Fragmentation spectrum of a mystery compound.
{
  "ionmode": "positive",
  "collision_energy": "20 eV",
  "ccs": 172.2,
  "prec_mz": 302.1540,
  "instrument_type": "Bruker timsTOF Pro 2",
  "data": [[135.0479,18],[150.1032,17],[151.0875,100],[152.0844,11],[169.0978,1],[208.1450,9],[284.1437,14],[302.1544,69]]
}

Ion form [M+H]+; neutral M computed as 302.1540 - 1.0073 = 301.1467.
Taking C13H23N3O3S from the 27 candidates at 10 ppm (+2.4 ppm error, RDBE 4).
Explained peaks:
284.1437 C13H22N3O2S+, loss of water (H2O)
208.1450 C11H18N3O+, loss of C2H6O2S
151.0875 C8H11N2O+, loss of C5H13NO2S
150.1032 C8H12N3+, loss of C5H12O3S
135.0479 C5H11O2S+, loss of C8H13N3O
Possible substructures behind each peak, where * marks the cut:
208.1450 *CC(C)NC(=O)c1cc(CC(C)C)n[nH]1
151.0875 *C(=O)c1cc(CC(C)C)n[nH]1
135.0479 *C(C)CS(=O)(=O)CC
Pretty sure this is CCS(=O)(=O)CC(C)NC(=O)c1cc(CC(C)C)n[nH]1 - formula checks out as C13H23N3O3S.
